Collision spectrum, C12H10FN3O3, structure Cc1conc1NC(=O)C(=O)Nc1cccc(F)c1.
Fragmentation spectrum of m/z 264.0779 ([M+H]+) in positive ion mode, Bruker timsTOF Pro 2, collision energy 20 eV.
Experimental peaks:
**Dominant (>30%)** 125.035 [C5H5N2O2+]
**Intermediate (5-30%)** 99.056 [C4H7N2O+],112.056 [C6H7FN+],138.035 [C7H5FNO+],264.079 [C12H11FN3O3+]
CCS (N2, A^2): 160.0
